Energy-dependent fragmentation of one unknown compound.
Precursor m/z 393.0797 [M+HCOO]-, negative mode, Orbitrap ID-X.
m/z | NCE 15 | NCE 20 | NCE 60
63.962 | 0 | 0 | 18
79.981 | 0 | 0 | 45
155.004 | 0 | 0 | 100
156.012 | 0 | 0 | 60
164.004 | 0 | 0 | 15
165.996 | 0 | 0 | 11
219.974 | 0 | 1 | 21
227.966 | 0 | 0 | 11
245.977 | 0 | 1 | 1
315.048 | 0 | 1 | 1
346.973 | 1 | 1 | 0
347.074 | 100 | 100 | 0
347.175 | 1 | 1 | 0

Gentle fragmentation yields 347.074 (C13H19N2O5S2-) as the main ion, while stronger fragmentation makes 155.004 (C6H5NO2S-) the main ion.
Fragments	347.074 C13H19N2O5S2-; 227.966 C7H4N2O3S2-; 219.974 C6H6NO4S2-; 165.996 C7H4NO2S-; 156.012 C6H6NO2S-; 155.004 C6H5NO2S-; 79.981 H2NO2S-; 63.962 O2S-
Formula	C13H20N2O5S2
Smiles	COC1CC(NS(=O)(=O)c2cccc(S(N)(=O)=O)c2)C1(C)C
